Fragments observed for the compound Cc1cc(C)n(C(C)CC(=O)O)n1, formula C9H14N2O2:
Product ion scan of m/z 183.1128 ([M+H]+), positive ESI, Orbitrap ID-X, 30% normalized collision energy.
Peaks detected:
strong (>30%): 69.033 [C4H5O+] 97.076 [C5H9N2+]
medium (5-30%): 123.091 [C7H11N2+] 165.102 [C9H13N2O+] 183.113 [C9H15N2O2+]
weak (<5%): 43.018 [C2H3O+] 87.044 [C4H7O2+] 137.107 [C8H13N2+]
